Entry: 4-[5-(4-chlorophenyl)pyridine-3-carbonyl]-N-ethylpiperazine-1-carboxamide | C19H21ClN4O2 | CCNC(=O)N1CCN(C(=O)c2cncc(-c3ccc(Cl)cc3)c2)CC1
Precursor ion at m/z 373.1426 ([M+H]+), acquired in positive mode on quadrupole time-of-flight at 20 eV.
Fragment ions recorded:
**≤ 5 %** 259.0636 [C14H12ClN2O+] / 328.0860 [C17H15ClN3O2+]
**5–30 %** 216.0216 [C12H7ClNO+]
**> 30 %** 302.1060 [C16H17ClN3O+] / 373.1433 [C19H22ClN4O2+]
Collision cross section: 194.1
